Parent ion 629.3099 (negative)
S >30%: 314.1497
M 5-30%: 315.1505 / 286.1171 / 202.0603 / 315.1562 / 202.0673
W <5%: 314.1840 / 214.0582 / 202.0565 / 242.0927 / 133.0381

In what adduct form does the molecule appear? [2M-H]-. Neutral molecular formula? C17H21N3O3. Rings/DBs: 9. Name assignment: N-{3-ethoxyspiro[3.3]heptan-1-yl}-2-oxo-2,3-dihydro-1H-1,3-benzodiazole-5-carboxamide. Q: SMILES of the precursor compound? CCOC1CC(NC(=O)c2ccc3[nH]c(=O)[nH]c3c2)C12CCC2. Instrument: Bruker timsTOF Pro 2. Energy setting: 60 eV. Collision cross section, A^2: 265.8.
